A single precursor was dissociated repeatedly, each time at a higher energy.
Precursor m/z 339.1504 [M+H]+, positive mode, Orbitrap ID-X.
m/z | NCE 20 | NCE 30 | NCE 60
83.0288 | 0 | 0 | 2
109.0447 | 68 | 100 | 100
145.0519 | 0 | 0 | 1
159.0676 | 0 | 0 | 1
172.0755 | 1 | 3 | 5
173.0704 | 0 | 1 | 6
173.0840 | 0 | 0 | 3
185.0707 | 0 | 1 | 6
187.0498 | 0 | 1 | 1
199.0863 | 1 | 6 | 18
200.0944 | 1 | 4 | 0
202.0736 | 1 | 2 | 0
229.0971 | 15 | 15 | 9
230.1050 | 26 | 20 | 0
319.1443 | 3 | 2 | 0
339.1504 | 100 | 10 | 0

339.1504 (C20H20FN2O2+) rules the low-energy spectrum, and 109.0447 (C7H6F+) rules the high-energy one.
FRAGMENTS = 230.1050 C13H14N2O2+; 229.0971 C13H13N2O2+; 199.0863 C12H11N2O+; 109.0447 C7H6F+
FORMULA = C20H19FN2O2
SMILES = Fc1ccc(COc2cccc3ccc(N4CCOCC4)nc23)cc1
